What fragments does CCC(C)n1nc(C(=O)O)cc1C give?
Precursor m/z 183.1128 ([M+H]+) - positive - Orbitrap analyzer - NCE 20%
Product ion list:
| m/z | rel. int. | ion |
|---|---|---|
| 57.0696 | 12 | C4H9+ |
| 109.0394 | 10 | C5H5N2O+ |
| 127.0499 | 50 | C5H7N2O2+ |
| 141.0656 | 3 | C6H9N2O2+ |
| 165.1022 | 8 | C9H13N2O+ |
| 183.1128 | 100 | C9H15N2O2+ |
